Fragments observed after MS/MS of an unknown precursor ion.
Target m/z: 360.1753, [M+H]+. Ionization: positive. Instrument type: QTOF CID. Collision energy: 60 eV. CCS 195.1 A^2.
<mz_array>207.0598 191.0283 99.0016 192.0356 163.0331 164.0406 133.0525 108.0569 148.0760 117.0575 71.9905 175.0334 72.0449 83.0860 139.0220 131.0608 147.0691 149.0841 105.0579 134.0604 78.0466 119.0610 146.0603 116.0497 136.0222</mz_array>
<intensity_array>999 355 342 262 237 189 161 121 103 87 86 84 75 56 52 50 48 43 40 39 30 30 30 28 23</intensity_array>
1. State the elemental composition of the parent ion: C19H26N3O2S+
2. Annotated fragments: 207.0598 C10H11N2OS+, 191.0283 C9H7N2OS+, 99.0016 C3H3N2S+
3. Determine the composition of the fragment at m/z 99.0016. C3H3N2S+
4. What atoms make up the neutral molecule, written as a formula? C19H25N3O2S
5. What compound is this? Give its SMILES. COc1cccc(-n2ccnc2SCCC(=O)NC2CCCCC2)c1
